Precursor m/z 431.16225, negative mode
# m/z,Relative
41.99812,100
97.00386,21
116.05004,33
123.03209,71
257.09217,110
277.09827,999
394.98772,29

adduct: [M+HCOO]-
formula: C21H23FN2O4
fragments: 277.09827 C17H13N2O2-; 257.09217 C14H13N2O3-; 123.03209 C6H5NO2-; 116.05004 C8H6N-; 41.99812 CNO-
smiles: O=C(CF)C(C)NC(=O)C(Cc1ccccc1)NC(=O)OCc1ccccc1
instrument: Orbitrap ID-X
collision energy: stepped or merged NCE 15/20/60
